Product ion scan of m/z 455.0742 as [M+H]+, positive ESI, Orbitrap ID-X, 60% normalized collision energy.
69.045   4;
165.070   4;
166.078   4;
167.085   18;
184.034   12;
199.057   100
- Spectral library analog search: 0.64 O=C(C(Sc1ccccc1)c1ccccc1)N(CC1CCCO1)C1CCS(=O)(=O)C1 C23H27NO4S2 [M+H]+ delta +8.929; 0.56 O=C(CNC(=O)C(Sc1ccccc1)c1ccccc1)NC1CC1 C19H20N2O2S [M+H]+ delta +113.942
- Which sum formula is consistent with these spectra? C24H20Cl2N2OS
- Peak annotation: 199.057 C13H11S+; 184.034 C12H8S+; 69.045 C3H5N2+
- Compound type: Thioethers / Aryl thioethers
- Elucidated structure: Clc1ccc(C(Cn2ccnc2)OCc2ccc(Sc3ccccc3)cc2)c(Cl)c1
- What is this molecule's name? Fenticonazole
